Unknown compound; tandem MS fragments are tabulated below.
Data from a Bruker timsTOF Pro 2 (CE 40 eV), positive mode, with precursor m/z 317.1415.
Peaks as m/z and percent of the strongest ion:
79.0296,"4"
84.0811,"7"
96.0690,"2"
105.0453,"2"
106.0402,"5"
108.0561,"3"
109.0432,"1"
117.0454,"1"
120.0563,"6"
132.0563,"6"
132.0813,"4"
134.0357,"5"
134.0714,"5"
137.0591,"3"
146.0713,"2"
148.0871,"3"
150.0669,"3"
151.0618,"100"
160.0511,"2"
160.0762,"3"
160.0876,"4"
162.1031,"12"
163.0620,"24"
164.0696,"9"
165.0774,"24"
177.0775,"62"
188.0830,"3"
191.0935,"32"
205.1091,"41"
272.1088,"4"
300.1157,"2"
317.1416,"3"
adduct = [M+H]+
neutral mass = 316.1336
precursor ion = C16H18FN4O2+
formula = C16H17FN4O2
rdbe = 10
smiles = NC(=O)c1ccc(N2CCC(Oc3ccc(F)cc3)CC2)nn1
